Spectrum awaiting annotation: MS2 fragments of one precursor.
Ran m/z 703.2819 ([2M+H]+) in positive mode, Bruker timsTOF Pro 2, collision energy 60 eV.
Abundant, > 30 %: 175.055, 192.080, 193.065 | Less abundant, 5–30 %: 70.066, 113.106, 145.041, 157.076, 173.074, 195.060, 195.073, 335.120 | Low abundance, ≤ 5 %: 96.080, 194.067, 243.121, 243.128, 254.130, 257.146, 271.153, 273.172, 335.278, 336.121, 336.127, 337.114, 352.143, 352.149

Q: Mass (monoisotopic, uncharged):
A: 351.1365
Q: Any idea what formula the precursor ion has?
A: C30H43N10O6S2+
Q: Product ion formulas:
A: 254.130 C15H16N3O+, 192.080 C6H14N3O2S+, 173.074 C7H13N2OS+, 157.076 C10H9N2+, 145.041 C8H5N2O+, 113.106 C6H13N2+, 96.080 C6H10N+, 70.066 C4H8N+
Q: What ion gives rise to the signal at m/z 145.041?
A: C8H5N2O+
Q: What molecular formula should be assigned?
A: C15H21N5O3S
Q: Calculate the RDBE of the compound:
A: 8
Q: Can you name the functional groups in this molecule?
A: amide, tertiary amine, nitrile, sulfonamide, benzene ring, piperidine
Q: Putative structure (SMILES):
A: N#Cc1cccc(NC(=O)CCN2CCC(NS(N)(=O)=O)CC2)c1
